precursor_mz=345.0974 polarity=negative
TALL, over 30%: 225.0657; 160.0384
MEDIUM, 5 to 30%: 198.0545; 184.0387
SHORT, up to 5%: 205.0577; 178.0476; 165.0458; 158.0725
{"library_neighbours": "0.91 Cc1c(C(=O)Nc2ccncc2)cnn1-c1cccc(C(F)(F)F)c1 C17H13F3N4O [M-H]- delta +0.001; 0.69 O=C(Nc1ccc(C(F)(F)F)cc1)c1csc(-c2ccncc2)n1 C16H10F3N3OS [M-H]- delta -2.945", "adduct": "[M-H]-", "formula": "C17H13F3N4O", "fragments": "225.0657 C11H8F3N2-; 165.0458 C11H5N2-", "smiles": "Cc1c(C(=O)Nc2cccnc2)cnn1-c1cccc(C(F)(F)F)c1", "instrument": "Bruker timsTOF Pro 2", "collision_energy": "40 eV", "ccs": "181.8"}
